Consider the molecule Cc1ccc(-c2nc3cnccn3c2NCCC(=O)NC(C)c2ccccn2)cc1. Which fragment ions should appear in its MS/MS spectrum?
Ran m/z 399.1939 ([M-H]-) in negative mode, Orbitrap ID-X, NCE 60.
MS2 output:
{"masses": [41.998,58.029,84.045,92.050,147.056,148.063,163.087], "heights": [168,215,252,453,468,337,1000]}
